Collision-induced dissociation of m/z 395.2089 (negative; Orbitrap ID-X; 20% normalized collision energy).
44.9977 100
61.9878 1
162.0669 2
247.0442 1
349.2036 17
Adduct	[M+HCOO]-
Neutral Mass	350.2107
Formula	C21H26N4O
Fragments	349.2036 C21H25N4O-
Groups	amide; primary amine; benzene ring; imidazole
Smiles	CC(C)(C)C(N)C(=O)NCc1cccc(Cn2cnc3ccccc32)c1
